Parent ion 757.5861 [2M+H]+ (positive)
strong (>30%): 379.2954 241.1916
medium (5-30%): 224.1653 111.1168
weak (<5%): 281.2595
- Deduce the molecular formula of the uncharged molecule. C22H38N2O3
- Exercise: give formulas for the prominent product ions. 379.2954 C22H39N2O3+; 241.1916 C13H25N2O2+; 224.1653 C13H22NO2+
- Compound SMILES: CCC1CCC(C(=O)NCC2CCC(CNC(=O)C3CCCO3)CC2)CC1
- Instrument: Bruker timsTOF Pro 2
- Energy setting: 20/40/60 eV combined
- Collision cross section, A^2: 287.8
